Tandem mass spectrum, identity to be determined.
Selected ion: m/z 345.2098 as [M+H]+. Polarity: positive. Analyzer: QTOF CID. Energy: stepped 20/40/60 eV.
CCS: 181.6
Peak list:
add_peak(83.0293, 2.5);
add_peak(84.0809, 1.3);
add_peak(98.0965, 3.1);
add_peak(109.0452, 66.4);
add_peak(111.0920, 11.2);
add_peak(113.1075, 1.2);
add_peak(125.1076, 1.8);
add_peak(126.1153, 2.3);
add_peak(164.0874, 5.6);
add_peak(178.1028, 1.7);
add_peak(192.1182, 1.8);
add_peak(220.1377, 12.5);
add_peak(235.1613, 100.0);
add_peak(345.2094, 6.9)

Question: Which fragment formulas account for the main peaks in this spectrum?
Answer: 235.1613 C14H20FN2+; 220.1377 C13H17FN2+; 109.0452 C7H6F+
Question: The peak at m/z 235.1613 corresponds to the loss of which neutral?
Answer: C5H6N2O
Question: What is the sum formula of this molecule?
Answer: C19H25FN4O
Question: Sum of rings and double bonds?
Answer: 9
Question: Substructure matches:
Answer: tertiary amine; benzene ring; piperazine; aryl fluoride
Question: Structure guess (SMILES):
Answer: CC1CN(Cc2ccc(F)cc2)CCN1C(C)c1nc(C2CC2)no1
